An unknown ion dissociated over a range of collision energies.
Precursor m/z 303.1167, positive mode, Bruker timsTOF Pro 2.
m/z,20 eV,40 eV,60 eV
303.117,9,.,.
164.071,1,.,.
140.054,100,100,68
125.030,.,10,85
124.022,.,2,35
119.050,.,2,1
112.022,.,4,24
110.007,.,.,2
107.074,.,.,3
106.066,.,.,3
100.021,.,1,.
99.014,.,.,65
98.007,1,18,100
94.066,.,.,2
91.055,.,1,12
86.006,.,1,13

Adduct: [M+H]+
Fragments: 140.054 C7H10NS+; 125.030 C6H7NS+; 124.022 C6H6NS+; 112.022 C5H6NS+; 91.055 C7H7+; 86.006 C3H4NS+
Formula: C16H18N2O2S
Smiles: CCC(C)(NC(=O)C1Cc2ccccc2O1)c1nccs1
Name: N-[2-(1,3-thiazol-2-yl)butan-2-yl]-2,3-dihydro-1-benzofuran-2-carboxamide
